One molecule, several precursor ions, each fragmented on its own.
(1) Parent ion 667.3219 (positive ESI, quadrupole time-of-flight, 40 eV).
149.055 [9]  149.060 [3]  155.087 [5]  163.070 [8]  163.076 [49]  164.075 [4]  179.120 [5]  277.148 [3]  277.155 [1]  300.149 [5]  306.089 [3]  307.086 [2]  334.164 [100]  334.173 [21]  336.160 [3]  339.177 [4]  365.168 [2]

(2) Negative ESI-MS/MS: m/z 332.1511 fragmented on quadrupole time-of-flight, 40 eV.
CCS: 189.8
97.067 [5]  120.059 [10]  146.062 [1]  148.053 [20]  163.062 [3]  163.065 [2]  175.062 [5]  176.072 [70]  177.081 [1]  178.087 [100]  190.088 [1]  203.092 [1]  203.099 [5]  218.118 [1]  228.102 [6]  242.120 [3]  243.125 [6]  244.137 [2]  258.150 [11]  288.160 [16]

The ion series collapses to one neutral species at 333.1573 from 667.3219 as [2M+H]+, 333.1584 from 332.1511 as [M-H]-.
- Molecular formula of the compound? C18H23NO5
- Assign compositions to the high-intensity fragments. from the [M-H]- precursor, 288.160 C17H22NO3-, 258.150 C16H20NO2-, 178.087 C10H12NO2-, 176.072 C10H10NO2-, 148.053 C9H8O2-
- Structure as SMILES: C1OCCC2(C(=O)O)CN(C(=O)c3cc(C)c(OC)c(C)c3)CC12
